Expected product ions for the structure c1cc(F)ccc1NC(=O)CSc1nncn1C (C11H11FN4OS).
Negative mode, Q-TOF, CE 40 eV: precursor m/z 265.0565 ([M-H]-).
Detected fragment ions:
masses: [82.0413, 114.0136, 115.0107, 135.0366, 176.0498]
heights: [40, 100, 2, 7, 2]
